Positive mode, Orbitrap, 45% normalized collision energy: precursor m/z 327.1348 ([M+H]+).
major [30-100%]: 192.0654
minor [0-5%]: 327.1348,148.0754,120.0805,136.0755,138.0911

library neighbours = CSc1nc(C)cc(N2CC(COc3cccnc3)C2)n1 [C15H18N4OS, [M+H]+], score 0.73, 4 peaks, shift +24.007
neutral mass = 326.1267
candidate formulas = C13H21F3N2O2S (-0.2 ppm), C10H20ClFN6O3 (+1.8 ppm), C18H18N2O4 (+2.7 ppm); 24 CHNOPSFCl formulas within 5 ppm
formula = C18H18N2O4
fragments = 192.0654 C10H10NO3+, 148.0754 C9H10NO+
smiles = COc1cc(=O)n2c(c1C(=O)Nc1ccc(C(C)=O)cc1)CCC2
